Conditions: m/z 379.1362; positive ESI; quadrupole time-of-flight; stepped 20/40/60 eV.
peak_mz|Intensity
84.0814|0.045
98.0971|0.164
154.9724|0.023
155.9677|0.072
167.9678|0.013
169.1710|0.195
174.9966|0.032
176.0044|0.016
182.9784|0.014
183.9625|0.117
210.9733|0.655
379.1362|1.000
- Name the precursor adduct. [M+H]+
- Elemental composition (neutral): C18H23ClN4OS
- Any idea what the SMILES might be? O=C(c1c[nH]nc1-c1ccc(Cl)s1)N1CCC(CN2CCCCC2)C1
